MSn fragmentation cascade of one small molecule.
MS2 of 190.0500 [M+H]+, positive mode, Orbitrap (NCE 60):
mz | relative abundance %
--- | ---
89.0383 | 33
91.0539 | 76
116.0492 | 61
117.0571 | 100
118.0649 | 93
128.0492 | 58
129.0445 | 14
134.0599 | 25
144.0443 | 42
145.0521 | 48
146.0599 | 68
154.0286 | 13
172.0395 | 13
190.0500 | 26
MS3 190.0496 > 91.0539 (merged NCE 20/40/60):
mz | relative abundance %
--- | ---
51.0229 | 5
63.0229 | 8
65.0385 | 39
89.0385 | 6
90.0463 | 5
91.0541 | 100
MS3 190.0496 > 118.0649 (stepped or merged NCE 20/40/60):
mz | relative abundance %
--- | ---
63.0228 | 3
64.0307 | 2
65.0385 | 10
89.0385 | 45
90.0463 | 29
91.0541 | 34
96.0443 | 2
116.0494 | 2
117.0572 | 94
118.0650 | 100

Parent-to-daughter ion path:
C10H8NO3+ -(C2O3)-> C8H8N+
- Which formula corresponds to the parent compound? C10H7NO3
- Structure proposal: O=C(O)c1ccc(O)c2ncccc12
